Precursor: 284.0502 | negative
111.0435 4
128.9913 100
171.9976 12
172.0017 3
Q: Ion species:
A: [M-H]-
Q: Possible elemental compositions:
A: C13H13ClFNO3 (+2.4 ppm), C8H17Cl2N5S (-2.4 ppm), C9H11F4N3OS (+5.5 ppm), C6H16ClN7S2 (-7.8 ppm), C6H7F4N7O2 (-7.9 ppm); 42 CHNOPSFCl formulas within 10 ppm
Q: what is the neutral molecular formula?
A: C13H13ClFNO3
Q: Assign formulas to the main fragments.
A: 171.9976 C7H4ClFNO-, 128.9913 C6H3ClF-, 111.0435 C6H7O2-
Q: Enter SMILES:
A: O=C(O)CC(NC(=O)c1cc(Cl)ccc1F)C1CC1
Q: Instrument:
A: Bruker timsTOF Pro 2
Q: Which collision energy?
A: 40 eV
Q: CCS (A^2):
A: 166.4
